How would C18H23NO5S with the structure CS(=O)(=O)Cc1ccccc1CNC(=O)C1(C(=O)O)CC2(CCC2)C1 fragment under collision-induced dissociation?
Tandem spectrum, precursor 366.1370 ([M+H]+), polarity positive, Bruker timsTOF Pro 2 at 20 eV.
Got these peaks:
LARGE (>30%): 320.1322 [C17H22NO3S+]
MEDIUM (5-30%): 183.0479 [C9H11O2S+], 348.1275 [C18H22NO4S+], 366.1376 [C18H24NO5S+], 119.0499 [C8H7O+]
SMALL (<5%): 240.1391 [C16H18NO+], 268.1338 [C17H18NO2+], 121.0656 [C8H9O+]
CCS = 180.6
